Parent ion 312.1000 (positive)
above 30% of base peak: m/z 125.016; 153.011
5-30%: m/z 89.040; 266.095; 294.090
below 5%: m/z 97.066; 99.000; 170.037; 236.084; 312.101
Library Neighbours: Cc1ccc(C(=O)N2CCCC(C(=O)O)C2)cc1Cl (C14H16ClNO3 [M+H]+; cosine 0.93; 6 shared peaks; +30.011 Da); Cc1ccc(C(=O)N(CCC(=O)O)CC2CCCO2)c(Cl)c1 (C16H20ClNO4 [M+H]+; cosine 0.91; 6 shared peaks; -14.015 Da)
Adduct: [M+H]+
Formula: C15H18ClNO4
Neutral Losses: H2O (water) to 294.090
Smiles: C1(CNC(=O)c2cccc(Cl)c2C)(C(=O)O)CCOCC1
Instrument: Bruker timsTOF Pro 2
Collision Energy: stepped 20/40/60 eV
Ccs: 171.0
